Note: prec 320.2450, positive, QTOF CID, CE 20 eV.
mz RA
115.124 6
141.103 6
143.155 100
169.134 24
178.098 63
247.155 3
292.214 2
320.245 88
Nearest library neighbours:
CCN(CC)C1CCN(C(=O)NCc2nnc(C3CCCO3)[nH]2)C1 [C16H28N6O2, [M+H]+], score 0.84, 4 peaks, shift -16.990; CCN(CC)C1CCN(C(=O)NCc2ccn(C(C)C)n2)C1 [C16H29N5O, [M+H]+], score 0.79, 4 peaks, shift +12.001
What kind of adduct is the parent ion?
[M+H]+
Candidate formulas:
C17H29N5O (+1.6 ppm), C17H37NS2 (+3.1 ppm), C16H34ClN3O (-4.1 ppm), C16H33NO5 (+5.8 ppm); 7 CHNOPSFCl formulas within 10 ppm
Neutral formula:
C17H29N5O
Determine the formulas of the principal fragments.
178.098 C9H12N3O+, 169.134 C9H17N2O+, 143.155 C8H19N2+, 141.103 C7H13N2O+, 115.124 C6H15N2+
Translate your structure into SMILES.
CCN(CC)C1CCN(C(=O)Nc2cnc(C(C)(C)C)nc2)C1
